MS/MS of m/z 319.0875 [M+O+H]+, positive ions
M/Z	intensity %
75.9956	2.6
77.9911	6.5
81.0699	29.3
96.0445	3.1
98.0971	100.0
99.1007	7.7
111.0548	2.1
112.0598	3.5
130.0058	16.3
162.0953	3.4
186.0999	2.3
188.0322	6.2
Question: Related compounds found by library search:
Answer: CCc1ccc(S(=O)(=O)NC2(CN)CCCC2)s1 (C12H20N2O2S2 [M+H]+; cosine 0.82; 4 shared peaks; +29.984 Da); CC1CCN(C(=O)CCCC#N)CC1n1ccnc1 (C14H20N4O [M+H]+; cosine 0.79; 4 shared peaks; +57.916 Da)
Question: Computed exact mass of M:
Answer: 302.0856
Question: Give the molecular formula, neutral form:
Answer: C13H19ClN2O2S
Question: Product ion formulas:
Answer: 130.0058 C5H5ClNO+, 98.0971 C6H12N+, 96.0445 C5H6NO+, 81.0699 C6H9+
Question: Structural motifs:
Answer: amide; thioether; aryl chloride
Question: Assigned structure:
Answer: CSC1CCCCC1NC(=O)Cc1c(C)noc1Cl
Question: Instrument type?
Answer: Bruker timsTOF Pro 2
Question: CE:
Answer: 40 eV
Question: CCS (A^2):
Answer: 165.2
